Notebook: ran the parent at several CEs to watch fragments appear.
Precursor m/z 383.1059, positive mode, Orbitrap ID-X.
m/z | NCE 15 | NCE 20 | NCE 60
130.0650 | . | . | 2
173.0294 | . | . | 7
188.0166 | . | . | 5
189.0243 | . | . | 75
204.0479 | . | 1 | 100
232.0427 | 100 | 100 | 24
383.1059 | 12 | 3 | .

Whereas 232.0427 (C12H10NO2S+) is the most intense fragment under gentle conditions, 204.0479 (C11H10NOS+) prevails under harsh ones.
Ion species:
[M+H]+
Can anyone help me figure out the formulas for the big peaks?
232.0427 C12H10NO2S+; 204.0479 C11H10NOS+; 189.0243 C10H7NOS+
Give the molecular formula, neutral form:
C20H18N2O4S
Any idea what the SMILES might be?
COc1cccc2c(SCC(=O)Nc3ccc4c(c3)OCCO4)nccc12
